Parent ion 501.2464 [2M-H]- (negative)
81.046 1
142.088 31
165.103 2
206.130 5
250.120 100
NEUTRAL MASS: 251.1270
FORMULA: C12H17N3O3
FRAGMENTS: 250.120 C12H16N3O3-, 206.130 C11H16N3O-, 142.088 C7H12NO2-
GROUPS: carboxylic acid; amide; piperidine; pyrazole
SMILES: Cc1[nH]ncc1C(=O)N1CCC(C(=O)O)CC1C
INSTRUMENT: Bruker timsTOF Pro 2
COLLISION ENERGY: 20/40/60 eV combined
CCS: 223.6
